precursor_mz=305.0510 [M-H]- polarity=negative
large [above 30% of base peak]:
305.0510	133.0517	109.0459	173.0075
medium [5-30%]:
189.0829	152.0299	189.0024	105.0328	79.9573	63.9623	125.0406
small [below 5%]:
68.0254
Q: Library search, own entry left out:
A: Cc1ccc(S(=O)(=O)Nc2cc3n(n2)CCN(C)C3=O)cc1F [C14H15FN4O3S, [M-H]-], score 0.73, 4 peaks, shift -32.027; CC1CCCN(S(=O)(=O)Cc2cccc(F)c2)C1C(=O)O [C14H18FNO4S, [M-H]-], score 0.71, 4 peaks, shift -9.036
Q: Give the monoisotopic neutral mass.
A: 306.0587
Q: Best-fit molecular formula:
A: C13H11FN4O2S
Q: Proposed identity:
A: 4-FLUORO-3-METHYL-N-{[1,2,4]TRIAZOLO[4,3-A]PYRIDIN-8-YL}BENZENE-1-SULFONAMIDE
Q: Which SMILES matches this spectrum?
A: Cc1cc(S(=O)(=O)Nc2cccn3cnnc23)ccc1F
Q: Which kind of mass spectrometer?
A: Orbitrap ID-X, MSn scans merged into one pseudo-MS2
Q: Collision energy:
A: merged NCE 20/40/45/60
